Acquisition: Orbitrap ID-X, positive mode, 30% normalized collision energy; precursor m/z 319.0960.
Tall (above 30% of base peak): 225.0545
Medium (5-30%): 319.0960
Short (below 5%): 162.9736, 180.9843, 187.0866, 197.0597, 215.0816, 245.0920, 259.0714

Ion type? [M+H]+. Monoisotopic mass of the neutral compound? 318.0892. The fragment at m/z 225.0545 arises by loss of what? C6H6O. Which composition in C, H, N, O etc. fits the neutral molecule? C20H14O4. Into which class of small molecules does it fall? Organoheterocyclic compounds > Benzofurans > Benzofuranones. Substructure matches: lactone; phenol; benzene ring. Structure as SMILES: O=C1OC(c2ccc(O)cc2)(c2ccc(O)cc2)c2ccccc21. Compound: phenolphthalein.
